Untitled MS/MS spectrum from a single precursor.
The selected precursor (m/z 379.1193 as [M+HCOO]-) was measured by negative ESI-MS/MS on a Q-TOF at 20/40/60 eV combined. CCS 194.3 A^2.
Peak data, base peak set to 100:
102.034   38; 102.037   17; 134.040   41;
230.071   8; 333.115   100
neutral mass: 334.1230
fragments: 333.115 C19H14FN4O-, 102.034 C7H4N-
neutral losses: CH2O2 (formic acid from the adduct) to 333.115
formula: C19H15FN4O
rdbe: 14
groups: amide; nitrile; benzene ring; pyrazole; aryl fluoride
smiles: N#Cc1ccc(C(=O)NCCc2ccn(-c3ccc(F)cc3)n2)cc1
